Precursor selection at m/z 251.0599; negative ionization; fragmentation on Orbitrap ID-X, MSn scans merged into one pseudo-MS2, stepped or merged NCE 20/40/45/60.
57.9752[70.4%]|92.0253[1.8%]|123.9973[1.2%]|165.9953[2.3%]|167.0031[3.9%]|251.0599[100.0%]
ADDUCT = [M-H]-
CANDIDATE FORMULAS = C9H14ClFN2O3 (-2.1 ppm), C10H12N4O2S (-3.7 ppm), C11H18Cl2O2 (-4.8 ppm); 11 CHNOPSFCl formulas within 5 ppm
FORMULA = C10H12N4O2S
FRAGMENTS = 167.0031 C5H3N4OS-
GROUPS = imidazole, pyrimidine
SMILES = O=c1[nH]c(=S)n(CC2CCCO2)c2nc[nH]c12
